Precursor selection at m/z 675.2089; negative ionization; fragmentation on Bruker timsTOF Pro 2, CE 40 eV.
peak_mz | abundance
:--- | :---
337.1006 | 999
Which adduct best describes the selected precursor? [2M-H]-. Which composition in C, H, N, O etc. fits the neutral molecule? C16H16F2N2O4. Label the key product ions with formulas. 337.1006 C16H15F2N2O4-. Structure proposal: O(c1cccc(CNC(=O)Cn2c(C)cc(O)cc2=O)c1)C(F)F.
